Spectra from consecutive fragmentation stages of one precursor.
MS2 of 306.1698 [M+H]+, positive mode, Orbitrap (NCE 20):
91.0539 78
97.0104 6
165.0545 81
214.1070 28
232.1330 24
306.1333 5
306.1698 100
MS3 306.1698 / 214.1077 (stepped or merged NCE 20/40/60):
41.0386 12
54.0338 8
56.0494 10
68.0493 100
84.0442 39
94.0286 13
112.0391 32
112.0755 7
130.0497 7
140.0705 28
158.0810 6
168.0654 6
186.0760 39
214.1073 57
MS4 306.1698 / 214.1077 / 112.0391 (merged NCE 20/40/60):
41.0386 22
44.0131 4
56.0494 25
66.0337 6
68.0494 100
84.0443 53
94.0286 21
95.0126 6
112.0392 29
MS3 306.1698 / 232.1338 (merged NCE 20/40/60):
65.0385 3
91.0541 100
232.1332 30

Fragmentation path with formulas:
C17H24NO4+, minus C7H8 gives C10H16NO4+, minus C5H10O2 gives C5H6NO2+
C17H24NO4+, minus C3H6O2 gives C14H18NO2+
1. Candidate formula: C17H23NO4
2. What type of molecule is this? Organic acids and derivatives > Carboxylic acids and derivatives
3. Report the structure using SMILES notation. CCOC(=O)C1CCC(C(=O)OCC)N1Cc1ccccc1
4. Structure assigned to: diethyl (2R,5R)-1-benzylpyrrolidine-2,5-dicarboxylate
